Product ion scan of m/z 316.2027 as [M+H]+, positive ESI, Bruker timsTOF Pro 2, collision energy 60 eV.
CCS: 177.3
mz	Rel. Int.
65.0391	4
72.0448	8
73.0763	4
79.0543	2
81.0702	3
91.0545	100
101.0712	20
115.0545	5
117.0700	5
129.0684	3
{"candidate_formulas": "C11H25N9S (+0.2 ppm), C15H26FN3O3 (-1.3 ppm), C18H25N3O2 (+2.4 ppm), C11H22FN9O (+7.3 ppm); 18 CHNOPSFCl formulas within 10 ppm", "formula": "C18H25N3O2", "diagnostic_ions": "91.0545 = benzyl/tropylium", "groups": "amide, lactam, secondary amine, benzene ring, piperazine", "smiles": "O=C1CN(C(=O)CNC2CCCC2Cc2ccccc2)CCN1"}
